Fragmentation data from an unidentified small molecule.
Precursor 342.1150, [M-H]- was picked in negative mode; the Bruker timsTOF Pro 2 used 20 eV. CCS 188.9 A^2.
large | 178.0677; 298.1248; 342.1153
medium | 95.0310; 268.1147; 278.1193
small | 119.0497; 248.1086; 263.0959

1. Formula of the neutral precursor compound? C19H18FNO4
2. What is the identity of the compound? 4-{cyclopropyl[(4-methoxyphenyl)methyl]carbamoyl}-3-fluorobenzoic acid
3. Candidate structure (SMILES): COc1ccc(CN(C(=O)c2ccc(C(=O)O)cc2F)C2CC2)cc1
